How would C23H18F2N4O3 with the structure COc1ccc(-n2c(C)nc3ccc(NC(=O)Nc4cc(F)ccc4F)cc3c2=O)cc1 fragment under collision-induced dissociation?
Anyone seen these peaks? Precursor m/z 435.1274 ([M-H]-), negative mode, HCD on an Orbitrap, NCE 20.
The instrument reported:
{(128.031 100)|(280.108 34) [C16H14N3O2-]|(306.087 16) [C17H12N3O3-]}
